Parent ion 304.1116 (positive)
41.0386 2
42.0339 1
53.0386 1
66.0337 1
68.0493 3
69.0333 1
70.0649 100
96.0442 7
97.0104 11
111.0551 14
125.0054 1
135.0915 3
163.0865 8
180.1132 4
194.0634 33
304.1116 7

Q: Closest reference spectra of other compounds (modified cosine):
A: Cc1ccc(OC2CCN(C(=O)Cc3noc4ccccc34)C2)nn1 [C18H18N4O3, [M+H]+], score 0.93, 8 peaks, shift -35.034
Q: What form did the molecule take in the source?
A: [M+H]+
Q: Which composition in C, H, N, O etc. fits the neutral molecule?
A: C15H17N3O2S
Q: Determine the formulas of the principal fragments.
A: 194.0634 C10H12NOS+; 180.1132 C9H14N3O+; 163.0865 C9H11N2O+; 111.0551 C5H7N2O+; 97.0104 C5H5S+; 96.0442 C5H6NO+; 70.0649 C4H8N+; 68.0493 C4H6N+
Q: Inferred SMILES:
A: Cc1ccc(OC2CCN(C(=O)Cc3cccs3)C2)nn1
Q: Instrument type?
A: Orbitrap ID-X, MSn scans merged into one pseudo-MS2
Q: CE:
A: NCE 20/30/40/60 merged
